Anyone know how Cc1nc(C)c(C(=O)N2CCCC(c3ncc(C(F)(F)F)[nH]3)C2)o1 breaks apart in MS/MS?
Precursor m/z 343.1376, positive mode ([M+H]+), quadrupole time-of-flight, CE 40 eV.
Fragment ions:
- +++ (over 30%): 96.0450, 124.0400 [C6H6NO2+], 183.0738, 203.0799 [C9H10F3N2+], 246.0855 [C10H11F3N3O+]
- ++ (5 to 30%): 68.0507 [C4H6N+], 98.0607 [C5H8NO+], 149.0328 [C5H4F3N2+], 168.0502, 175.0485 [C7H6F3N2+], 189.0641 [C8H8F3N2+], 201.0642 [C9H8F3N2+], 209.0532, 217.0589 [C9H8F3N2O+], 226.0797, 229.0593 [C10H8F3N2O+]
